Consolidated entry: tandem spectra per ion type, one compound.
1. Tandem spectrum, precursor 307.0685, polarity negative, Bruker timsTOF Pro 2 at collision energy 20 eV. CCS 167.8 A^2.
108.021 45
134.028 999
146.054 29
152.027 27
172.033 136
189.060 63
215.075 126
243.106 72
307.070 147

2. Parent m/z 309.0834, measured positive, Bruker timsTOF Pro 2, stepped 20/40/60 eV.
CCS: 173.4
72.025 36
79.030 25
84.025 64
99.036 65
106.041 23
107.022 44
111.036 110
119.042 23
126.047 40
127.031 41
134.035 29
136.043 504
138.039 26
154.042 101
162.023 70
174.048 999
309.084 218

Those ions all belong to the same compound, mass 308.0758 from 307.0685 as [M-H]-, 308.0761 from 309.0834 as [M+H]+.
FORMULA	C10H14F2N4O3S
FRAGMENTS	from the [M+H]+ precursor, 174.048 C6H6F2N3O+, 162.023 C5H8NO3S+, 136.043 C4H10NO2S+, 111.036 C5H4FN2+, 107.022 C5H3N2O+
SMILES	C1CS(=O)(=O)CCN1C(=O)Nc1cnn(CC(F)F)c1
